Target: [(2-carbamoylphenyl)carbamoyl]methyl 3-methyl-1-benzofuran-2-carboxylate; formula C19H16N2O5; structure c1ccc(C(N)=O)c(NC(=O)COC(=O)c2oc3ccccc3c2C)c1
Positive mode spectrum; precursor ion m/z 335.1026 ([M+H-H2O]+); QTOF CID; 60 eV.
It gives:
77.0390 504
102.0345 90
103.0545 999
115.0544 104
129.0446 75
131.0497 122
132.0448 115
159.0442 563
